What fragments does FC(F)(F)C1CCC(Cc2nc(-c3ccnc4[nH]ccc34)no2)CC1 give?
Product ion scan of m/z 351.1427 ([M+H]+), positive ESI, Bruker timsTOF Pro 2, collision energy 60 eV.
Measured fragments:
{90.0348[3%];105.0457[14%];117.0458[11%];118.0529[12%] C7H6N2+;143.0488[5%];144.0565[33%];159.0673[11%];160.0513[100%]}
Collision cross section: 186.6
